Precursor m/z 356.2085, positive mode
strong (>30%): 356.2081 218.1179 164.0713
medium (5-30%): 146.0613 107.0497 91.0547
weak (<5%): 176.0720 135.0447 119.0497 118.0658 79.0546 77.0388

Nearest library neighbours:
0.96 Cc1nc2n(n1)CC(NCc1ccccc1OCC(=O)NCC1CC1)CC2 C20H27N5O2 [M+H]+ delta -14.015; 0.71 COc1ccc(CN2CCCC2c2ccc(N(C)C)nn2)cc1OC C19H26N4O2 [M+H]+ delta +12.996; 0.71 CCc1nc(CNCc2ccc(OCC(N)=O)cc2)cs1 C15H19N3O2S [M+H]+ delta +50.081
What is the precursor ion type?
[M+H]+
MONOISOTOPIC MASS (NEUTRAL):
355.2008
MolecularFormula:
C19H25N5O2
Signature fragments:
91.0547 = benzyl/tropylium
Ring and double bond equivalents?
10
What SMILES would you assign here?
O=C(COc1ccccc1CNC1CCc2ncnn2C1)NCC1CC1
Which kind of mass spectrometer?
Bruker timsTOF Pro 2
Energy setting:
stepped 20/40/60 eV
Collision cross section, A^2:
184.2
